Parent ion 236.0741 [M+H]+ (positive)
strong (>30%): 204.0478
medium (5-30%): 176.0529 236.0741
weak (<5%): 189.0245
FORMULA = C12H13NO2S
PRECURSOR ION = C12H14NO2S+
NEUTRAL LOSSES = CH4O (methanol) to 204.0478
SMILES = C(=O)(OC)c1sccc1-n1c(C)ccc1C
INSTRUMENT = Orbitrap ID-X
COLLISION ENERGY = NCE 20
